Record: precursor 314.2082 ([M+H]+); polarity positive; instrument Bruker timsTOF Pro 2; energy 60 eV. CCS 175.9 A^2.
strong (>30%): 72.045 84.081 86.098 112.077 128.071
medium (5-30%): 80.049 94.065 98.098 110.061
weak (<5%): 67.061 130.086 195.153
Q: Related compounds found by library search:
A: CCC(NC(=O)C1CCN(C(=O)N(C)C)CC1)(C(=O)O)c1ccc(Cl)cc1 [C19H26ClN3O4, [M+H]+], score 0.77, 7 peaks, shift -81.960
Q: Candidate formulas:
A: C15H27N3O4 (+2.4 ppm), C18H26F3N (-2.6 ppm), C13H24FN7O (-5.5 ppm), C15H28ClN5 (-7.7 ppm), C15H30ClF2NO (+8.1 ppm); 14 CHNOPSFCl formulas within 10 ppm
Q: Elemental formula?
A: C15H27N3O4
Q: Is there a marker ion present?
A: 84.081 = tetrahydropyridinium (piperidine type)
Q: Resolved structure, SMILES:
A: C(NC(=O)C1CCCN(C(=O)N(C)C)C1)(C(=O)O)C(C)(C)C
